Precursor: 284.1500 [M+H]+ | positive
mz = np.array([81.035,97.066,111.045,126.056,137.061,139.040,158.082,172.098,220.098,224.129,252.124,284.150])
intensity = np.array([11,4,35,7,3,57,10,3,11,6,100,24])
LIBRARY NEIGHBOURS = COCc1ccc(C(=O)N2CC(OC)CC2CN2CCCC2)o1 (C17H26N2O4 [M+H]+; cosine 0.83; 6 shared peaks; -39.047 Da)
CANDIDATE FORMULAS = C15H25NS2 (-0.4 ppm), C14H21NO5 (+2.7 ppm), C9H22ClN5O3 (+5.7 ppm), C11H25NO5S (-9.3 ppm); 15 CHNOPSFCl formulas within 10 ppm
FORMULA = C14H21NO5
FRAGMENTS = 252.124 C13H18NO4+, 139.040 C7H7O3+, 111.045 C6H7O2+
NEUTRAL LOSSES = CH4O (methanol) to 252.124
SMILES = COCc1ccc(C(=O)N2CC(OC)CC2COC)o1
NAME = (2S,4R)-4-methoxy-2-(methoxymethyl)-1-[5-(methoxymethyl)furan-2-carbonyl]pyrrolidine
INSTRUMENT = Bruker timsTOF Pro 2
COLLISION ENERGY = 20/40/60 eV combined
CCS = 162.8
